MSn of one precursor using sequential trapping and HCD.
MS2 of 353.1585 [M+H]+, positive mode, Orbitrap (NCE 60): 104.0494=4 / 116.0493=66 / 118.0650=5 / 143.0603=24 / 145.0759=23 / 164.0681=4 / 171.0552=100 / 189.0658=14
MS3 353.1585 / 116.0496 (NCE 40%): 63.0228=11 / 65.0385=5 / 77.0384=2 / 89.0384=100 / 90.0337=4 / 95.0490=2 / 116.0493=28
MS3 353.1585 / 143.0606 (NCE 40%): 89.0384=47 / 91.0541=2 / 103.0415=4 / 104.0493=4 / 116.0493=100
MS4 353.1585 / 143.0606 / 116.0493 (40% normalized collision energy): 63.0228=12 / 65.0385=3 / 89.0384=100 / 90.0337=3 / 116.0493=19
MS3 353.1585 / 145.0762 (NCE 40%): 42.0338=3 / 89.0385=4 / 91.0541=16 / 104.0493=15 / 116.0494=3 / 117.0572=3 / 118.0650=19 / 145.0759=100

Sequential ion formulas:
C17H20F3N4O+, minus C8H13F3N2O gives C9H7N2+, minus CHN gives C8H6N+
C17H20F3N4O+, minus C8H11F3N2O gives C9H9N2+
{"formula": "C17H19F3N4O", "smiles": "O=C(NCC1CCN(CC(F)(F)F)C1)c1cncn1-c1ccccc1"}
